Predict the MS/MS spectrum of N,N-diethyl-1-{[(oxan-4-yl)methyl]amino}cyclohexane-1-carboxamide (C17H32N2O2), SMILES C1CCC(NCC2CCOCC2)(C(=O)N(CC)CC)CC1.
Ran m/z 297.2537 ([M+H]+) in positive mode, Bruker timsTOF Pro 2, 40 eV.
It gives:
ms2 = {69.070: 4, 81.070: 5, 97.065: 4, 98.097: 6, 99.081: 27, 196.171: 100}
